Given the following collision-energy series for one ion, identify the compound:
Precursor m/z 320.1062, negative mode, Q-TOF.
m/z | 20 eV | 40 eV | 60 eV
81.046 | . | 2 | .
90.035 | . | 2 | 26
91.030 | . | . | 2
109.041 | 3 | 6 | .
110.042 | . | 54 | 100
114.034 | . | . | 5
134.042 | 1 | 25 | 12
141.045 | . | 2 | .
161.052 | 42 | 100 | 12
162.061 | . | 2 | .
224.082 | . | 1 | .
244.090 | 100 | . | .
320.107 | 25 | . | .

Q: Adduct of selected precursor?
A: [M-H]-
Q: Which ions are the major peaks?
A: 244.090 C13H11FN3O-, 161.052 C9H6FN2-
Q: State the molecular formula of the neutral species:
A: C15H16FN3O4
Q: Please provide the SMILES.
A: COCC(C)(NC(=O)c1ccn(-c2cccc(F)c2)n1)C(=O)O
